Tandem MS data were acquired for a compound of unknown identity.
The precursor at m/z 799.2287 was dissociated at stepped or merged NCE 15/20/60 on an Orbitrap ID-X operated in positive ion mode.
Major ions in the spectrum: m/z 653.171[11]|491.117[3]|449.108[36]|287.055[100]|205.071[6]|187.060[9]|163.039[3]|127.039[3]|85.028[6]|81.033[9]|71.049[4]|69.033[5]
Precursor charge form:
[M+H]+
Neutral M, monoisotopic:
798.2219
Calculated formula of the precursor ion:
C35H43O21+
m/z 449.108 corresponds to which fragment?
C21H21O11+
Give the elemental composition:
C35H42O21
Connectivity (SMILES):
CC(=O)OCC1OC(Oc2c(-c3ccc(O)cc3)oc3cc(OC4OC(CO)C(O)C(O)C4O)cc(O)c3c2=O)C(OC2OC(C)C(O)C(O)C2O)C(O)C1O
